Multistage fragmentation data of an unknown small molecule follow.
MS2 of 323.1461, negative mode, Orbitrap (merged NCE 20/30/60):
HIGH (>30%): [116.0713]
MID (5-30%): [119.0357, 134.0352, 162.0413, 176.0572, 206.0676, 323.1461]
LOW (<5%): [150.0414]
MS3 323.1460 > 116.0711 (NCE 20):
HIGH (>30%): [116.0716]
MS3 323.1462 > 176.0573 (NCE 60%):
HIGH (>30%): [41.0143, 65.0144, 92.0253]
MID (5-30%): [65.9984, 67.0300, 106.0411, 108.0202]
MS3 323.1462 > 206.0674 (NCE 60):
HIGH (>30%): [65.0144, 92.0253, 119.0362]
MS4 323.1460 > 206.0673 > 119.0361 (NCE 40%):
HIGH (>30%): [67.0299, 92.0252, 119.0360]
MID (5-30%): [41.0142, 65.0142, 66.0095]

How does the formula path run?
C13H19N6O4- -(C8H9N5O2)-> C5H10NO2-
C13H19N6O4- -(C6H13NO3)-> C7H6N5O-
C13H19N6O4- -(C5H11NO2)-> C8H8N5O2- -(C3H5NO2)-> C5H3N4-
- Adduct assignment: [M-H]-
- Neutral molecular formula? C13H20N6O4
- Likely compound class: Organic acids and derivatives > Carboxylic acids and derivatives > Amino acids, peptides, and analogues
- Resolved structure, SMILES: CC(C)C(N)C(=O)OCCOCn1cnc2c(=O)nc(N)[nH]c21
- Name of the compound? Valacyclovir
